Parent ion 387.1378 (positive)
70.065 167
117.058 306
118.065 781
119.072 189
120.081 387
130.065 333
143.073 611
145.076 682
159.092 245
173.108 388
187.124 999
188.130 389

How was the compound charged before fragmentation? [M+H]+
Candidate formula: C20H22N2O4S
Which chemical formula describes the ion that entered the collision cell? C20H23N2O4S+
Any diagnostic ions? 70.065 = pyrrolinium (proline/pyrrolidine immonium)
Tentative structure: O=S(=O)(c1ccc2c(c1)OCCO2)N1CC2CCCN2Cc2ccccc21
Name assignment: 9-(2,3-dihydro-1,4-benzodioxine-6-sulfonyl)-3,9-diazatricyclo[8.4.0.0,3,7]tetradeca-1(14),10,12-triene
Instrument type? Bruker timsTOF Pro 2
Energy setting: 40 eV
CCS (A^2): 185.1
